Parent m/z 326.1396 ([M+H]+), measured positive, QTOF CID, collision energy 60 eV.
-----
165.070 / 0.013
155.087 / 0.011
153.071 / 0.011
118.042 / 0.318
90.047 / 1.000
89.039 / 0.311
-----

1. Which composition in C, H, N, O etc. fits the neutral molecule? C19H19NO4
2. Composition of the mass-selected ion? C19H20NO4+
3. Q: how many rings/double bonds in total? 11
4. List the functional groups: carboxylic acid, amide, benzene ring, pyrrolidine
5. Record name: 1-[4-(phenoxymethyl)benzoyl]pyrrolidine-2-carboxylic acid
6. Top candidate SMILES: O=C(O)C1CCCN1C(=O)c1ccc(COc2ccccc2)cc1
